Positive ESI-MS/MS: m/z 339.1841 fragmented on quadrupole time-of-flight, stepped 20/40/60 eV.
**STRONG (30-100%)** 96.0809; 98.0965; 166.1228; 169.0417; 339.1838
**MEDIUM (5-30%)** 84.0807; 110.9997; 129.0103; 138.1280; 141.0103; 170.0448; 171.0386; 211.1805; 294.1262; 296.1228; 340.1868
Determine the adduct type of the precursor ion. [M+H]+
Identify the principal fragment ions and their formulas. 294.1262 C16H21ClNO2+, 169.0417 C9H10ClO+, 166.1228 C10H16NO+, 98.0965 C6H12N+, 96.0809 C6H10N+
Losses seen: C2H7N (dimethylamine or ethylamine) to 294.1262
Formula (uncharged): C18H27ClN2O2
Proposed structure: CN(C)C1CCCN(C(=O)C(C)(C)Oc2cccc(Cl)c2)CC1
Proposed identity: 2-(3-chlorophenoxy)-1-[4-(dimethylamino)azepan-1-yl]-2-methylpropan-1-one
